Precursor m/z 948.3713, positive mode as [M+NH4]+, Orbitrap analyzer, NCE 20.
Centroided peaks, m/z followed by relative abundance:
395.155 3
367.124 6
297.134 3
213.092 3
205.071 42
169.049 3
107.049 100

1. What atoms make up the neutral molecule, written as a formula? C42H58O23
2. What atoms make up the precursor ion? C42H62NO23+
3. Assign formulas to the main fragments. 205.071 C8H13O6+, 169.049 C8H9O4+, 107.049 C7H7O+
4. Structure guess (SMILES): CC(=O)OCC1OC(OC(CC(=O)OCc2ccc(OC3OC(CO)C(O)C(O)C3O)cc2)(CC(C)C)C(=O)OCc2ccc(OC3OC(CO)C(O)C(O)C3O)cc2)C(O)C(O)C1O
5. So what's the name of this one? Gymnoside III
6. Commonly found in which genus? Gymnadenia
